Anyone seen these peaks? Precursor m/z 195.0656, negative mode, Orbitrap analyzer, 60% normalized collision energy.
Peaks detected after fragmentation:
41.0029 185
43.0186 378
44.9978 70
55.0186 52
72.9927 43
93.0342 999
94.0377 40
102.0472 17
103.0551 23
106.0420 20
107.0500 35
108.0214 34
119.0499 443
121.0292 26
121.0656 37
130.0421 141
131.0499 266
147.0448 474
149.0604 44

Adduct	[M-H]-
Candidate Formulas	C5H13ClN4O2 (+0.9 ppm), C8H14F2OS (-2.4 ppm), C11H13FS (+3.5 ppm), C10H12O4 (-3.5 ppm)
Formula	C10H12O4
Smiles	OC(CCc1ccc(O)cc1)C(=O)O
Name	2-hydroxy-4-(4-hydroxyphenyl)butanoic acid
